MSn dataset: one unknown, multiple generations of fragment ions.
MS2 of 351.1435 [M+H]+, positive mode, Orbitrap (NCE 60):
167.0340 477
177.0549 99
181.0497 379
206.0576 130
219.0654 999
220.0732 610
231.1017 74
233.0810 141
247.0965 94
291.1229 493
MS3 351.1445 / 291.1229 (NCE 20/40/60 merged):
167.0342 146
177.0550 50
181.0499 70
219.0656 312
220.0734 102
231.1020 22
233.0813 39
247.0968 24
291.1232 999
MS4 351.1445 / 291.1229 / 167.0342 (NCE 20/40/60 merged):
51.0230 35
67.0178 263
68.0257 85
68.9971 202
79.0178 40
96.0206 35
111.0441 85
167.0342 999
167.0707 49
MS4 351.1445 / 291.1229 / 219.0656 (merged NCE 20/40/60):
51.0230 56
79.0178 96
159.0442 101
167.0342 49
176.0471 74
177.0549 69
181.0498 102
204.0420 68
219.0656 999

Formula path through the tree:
C18H23O7+, minus C2H4O2 gives C16H19O5+, minus C4H8O gives C12H11O4+
- Assigned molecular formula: C18H22O7
- Classification: Benzopyrans / 1-benzopyrans
- Structure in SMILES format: COc1cc(OC)c2c(=O)cc(CC(O)CCCCC(=O)O)oc2c1
- Best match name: 7-(5,7-Dimethoxy-4-oxochromen-2-yl)-6-hydroxyheptanoic acid
